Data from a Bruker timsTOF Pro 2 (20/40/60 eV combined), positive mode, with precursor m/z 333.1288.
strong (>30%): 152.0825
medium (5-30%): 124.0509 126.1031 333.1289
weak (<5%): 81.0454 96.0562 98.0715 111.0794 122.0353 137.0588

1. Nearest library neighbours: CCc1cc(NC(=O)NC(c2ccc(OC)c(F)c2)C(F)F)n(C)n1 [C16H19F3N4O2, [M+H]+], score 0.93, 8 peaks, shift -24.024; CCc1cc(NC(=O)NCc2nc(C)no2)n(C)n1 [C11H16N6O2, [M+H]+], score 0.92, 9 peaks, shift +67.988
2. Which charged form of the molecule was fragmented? [M+H]+
3. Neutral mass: 332.1209
4. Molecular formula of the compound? C12H15F3N6O2
5. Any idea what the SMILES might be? CCc1cc(NC(=O)NC(C)c2nc(C(F)(F)F)no2)n(C)n1
